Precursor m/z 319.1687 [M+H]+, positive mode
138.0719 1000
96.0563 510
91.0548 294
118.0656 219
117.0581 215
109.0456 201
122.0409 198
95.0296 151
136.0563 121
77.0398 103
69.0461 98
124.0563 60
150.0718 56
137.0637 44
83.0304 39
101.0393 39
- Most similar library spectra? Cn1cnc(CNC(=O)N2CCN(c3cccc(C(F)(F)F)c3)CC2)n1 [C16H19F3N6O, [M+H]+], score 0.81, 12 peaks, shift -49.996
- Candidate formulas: C15H19FN6O (+3.1 ppm), C10H25F2N4O3P (-5.7 ppm), C15H27O5P (+5.7 ppm), C14H23FN2O5 (+7.3 ppm); 33 CHNOPSFCl formulas within 10 ppm
- What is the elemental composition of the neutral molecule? C15H19FN6O
- Exercise: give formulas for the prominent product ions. 138.0719 C8H9FN+; 118.0656 C8H8N+; 109.0456 C7H6F+
- Ring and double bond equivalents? 9
- Annotated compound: 4-(2-fluorophenyl)-N-[(1-methyl-1H-1,2,4-triazol-3-yl)methyl]piperazine-1-carboxamide
- Inferred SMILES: Cn1cnc(CNC(=O)N2CCN(c3ccccc3F)CC2)n1
- Instrument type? Bruker timsTOF Pro 2
- Which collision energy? 60 eV
- CCS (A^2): 178.1
